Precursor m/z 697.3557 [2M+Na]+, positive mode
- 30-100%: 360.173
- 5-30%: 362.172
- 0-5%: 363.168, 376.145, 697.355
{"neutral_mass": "337.1824", "formula": "C17H27N3O2S", "instrument": "Bruker timsTOF Pro 2", "collision_energy": "20 eV", "ccs": "269.1"}
